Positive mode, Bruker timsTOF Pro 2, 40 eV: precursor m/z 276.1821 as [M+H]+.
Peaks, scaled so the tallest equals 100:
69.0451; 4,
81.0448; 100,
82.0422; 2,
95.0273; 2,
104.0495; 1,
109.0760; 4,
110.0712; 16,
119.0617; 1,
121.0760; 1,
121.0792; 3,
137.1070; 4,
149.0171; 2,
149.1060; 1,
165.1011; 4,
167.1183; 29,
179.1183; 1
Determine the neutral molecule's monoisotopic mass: 275.1746
Parent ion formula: C14H22N5O+
For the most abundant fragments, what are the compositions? 167.1183 C9H15N2O+; 137.1070 C8H13N2+; 110.0712 C5H8N3+; 81.0448 C4H5N2+; 69.0451 C3H5N2+
Assign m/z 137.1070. C8H13N2+
Neutral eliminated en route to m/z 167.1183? C5H7N3
Best-fit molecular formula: C14H21N5O
Rings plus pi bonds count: 7
Functional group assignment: secondary amine, imidazole, pyrazole
Give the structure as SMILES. [nH]1ccnc1CNCC1CCOC1c1ccnn1CC
